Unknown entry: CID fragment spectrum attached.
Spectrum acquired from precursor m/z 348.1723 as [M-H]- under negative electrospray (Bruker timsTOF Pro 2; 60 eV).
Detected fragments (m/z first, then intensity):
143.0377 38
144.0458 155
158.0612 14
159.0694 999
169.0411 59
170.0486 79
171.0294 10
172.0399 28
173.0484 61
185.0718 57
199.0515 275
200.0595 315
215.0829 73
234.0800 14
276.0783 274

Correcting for [M-H]-, the parent compound comes out at 348.1723 + 1.0073 = 349.1796 Da.
Taking C21H23N3O2 from the 40 candidates at 10 ppm (+1.6 ppm error, RDBE 12).
Explaining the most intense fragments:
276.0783 C16H10N3O2-, loss of C5H12
200.0595 C11H8N2O2-, loss of C10H14N
199.0515 C11H7N2O2-, loss of C10H15N
159.0694 C10H9NO-, loss of C11H13N2O
144.0458 C9H6NO-, loss of C12H16N2O
Possible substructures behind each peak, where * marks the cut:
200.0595 *N(*)C(=O)c1ccc2c(c1)C(C)(C)C(=O)N2
199.0515 *N(*)C(=O)c1ccc2c(c1)C(C)(C)C(=O)N2
159.0694 *c1ccc2c(c1)C(C)(C)C(=O)N2
Best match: CC1(C)C(=O)Nc2ccc(C(=O)N3CC(C)(C)C3c3cccnc3)cc21 [C21H23N3O2]
